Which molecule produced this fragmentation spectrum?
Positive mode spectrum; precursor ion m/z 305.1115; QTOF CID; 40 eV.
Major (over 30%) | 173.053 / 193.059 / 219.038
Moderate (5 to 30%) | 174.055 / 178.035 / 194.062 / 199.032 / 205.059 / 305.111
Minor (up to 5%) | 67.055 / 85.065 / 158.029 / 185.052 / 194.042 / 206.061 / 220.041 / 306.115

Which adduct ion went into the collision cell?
[M+H]+
Empirical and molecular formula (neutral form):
C13H15F3N2O3
Which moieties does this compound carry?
amide, methoxy, pyridine, trifluoromethyl
Compound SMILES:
FC(F)(F)c1cc(OC)c(NC(=O)C2CCCOC2)cn1
